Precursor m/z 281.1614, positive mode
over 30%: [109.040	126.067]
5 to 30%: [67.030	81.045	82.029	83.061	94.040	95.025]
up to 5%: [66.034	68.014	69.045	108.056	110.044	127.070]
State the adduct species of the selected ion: [M+H]+. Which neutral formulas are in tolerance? C13H20N4O3 (+2.1 ppm), C11H22F2N4S (+2.9 ppm), C11H25N2O4P (-3.8 ppm), C11H17FN8 (-6.8 ppm), C13H20F4N2 (-7.6 ppm); 12 CHNOPSFCl formulas within 10 ppm. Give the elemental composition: C13H20N4O3. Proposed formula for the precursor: C13H21N4O3+. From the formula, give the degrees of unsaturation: 6. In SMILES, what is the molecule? COc1nccc(NC(=O)NC2CCOC(C)(C)C2)n1. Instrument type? Bruker timsTOF Pro 2. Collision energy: 60 eV. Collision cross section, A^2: 174.1.
